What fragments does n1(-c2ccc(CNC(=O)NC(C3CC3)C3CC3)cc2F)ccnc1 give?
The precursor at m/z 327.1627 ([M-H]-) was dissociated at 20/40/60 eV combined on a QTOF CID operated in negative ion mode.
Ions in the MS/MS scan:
   Product m/z     Height (%)     annotation
        91.030             15        C5H3N2-
       141.043             54
       161.052            100       C9H6FN2-
       190.078              6      C10H9FN3-
       216.056              4
       327.163             36    C18H20FN4O-
